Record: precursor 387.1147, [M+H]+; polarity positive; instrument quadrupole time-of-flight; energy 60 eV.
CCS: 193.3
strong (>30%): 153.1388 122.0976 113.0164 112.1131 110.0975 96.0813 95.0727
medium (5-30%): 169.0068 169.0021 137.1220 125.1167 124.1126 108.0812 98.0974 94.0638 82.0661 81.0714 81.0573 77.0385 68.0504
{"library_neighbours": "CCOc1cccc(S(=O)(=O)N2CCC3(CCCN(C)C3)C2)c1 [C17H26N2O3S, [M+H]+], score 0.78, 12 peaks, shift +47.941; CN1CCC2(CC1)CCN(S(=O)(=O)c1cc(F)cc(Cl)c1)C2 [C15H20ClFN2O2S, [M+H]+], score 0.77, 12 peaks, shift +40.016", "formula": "C17H23ClN2O4S", "fragments": "112.1131 C7H14N+, 110.0975 C7H12N+, 96.0813 C6H10N+", "diagnostic_ions": "77.0385 = phenyl", "smiles": "N1(C)CCCC2(CCN(S(=O)(=O)c3cc(Cl)cc(C(=O)O)c3C)C2)C1", "name": "5-chloro-2-methyl-3-({7-methyl-2,7-diazaspiro[4.5]decan-2-yl}sulfonyl)benzoic acid"}
